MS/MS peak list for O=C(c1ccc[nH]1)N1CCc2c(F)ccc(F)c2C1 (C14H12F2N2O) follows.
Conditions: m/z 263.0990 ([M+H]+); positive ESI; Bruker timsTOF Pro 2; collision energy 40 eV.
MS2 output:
 ProductMz   Relative        ion
    94.029        100    C5H4NO+
   153.052         95    C9H7F2+
   178.047         91  C10H6F2N+
   133.045         66     C9H6F+
   127.036         37    C7H5F2+
   151.036         32    C9H5F2+
   170.078         26  C9H10F2N+
   148.056         19    C9H7FN+
Collision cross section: 153.9
